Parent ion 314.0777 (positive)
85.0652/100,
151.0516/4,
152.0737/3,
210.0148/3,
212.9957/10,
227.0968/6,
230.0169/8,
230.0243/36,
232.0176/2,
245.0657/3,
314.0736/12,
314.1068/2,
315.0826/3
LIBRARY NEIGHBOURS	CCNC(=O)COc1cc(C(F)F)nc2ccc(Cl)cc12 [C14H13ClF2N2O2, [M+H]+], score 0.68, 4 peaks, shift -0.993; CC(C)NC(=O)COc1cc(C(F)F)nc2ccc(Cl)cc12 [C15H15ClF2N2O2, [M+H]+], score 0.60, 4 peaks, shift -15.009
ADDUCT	[M+H]+
FORMULA	C10H14F3N3O3S
PRECURSOR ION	C10H15F3N3O3S+
FRAGMENTS	212.9957 C5H4F3N2O2S+, 85.0652 C5H9O+
SMILES	CC1(NS(=O)(=O)c2cnn(CC(F)(F)F)c2)CCOC1
INSTRUMENT	Bruker timsTOF Pro 2
COLLISION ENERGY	20 eV
CCS	163.2
